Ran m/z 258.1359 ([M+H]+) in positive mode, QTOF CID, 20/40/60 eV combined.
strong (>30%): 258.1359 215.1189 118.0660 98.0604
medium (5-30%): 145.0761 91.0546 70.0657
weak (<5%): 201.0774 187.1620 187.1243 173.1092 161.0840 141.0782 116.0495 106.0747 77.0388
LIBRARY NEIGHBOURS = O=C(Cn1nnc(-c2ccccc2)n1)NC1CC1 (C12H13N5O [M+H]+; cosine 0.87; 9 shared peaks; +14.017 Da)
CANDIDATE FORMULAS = C13H15N5O (+3.7 ppm), C7H17F2N5O3 (-5.1 ppm), C13H23NS2 (+5.6 ppm), C9H21ClFN3O2 (-7.8 ppm); 13 CHNOPSFCl formulas within 10 ppm
FORMULA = C13H15N5O
PRECURSOR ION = C13H16N5O+
FRAGMENTS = 98.0604 C5H8NO+; 91.0546 C7H7+; 70.0657 C4H8N+
GROUPS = amide, benzene ring
SMILES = c1cc(C)ccc1-c1nnn(CC(=O)NC2CC2)n1
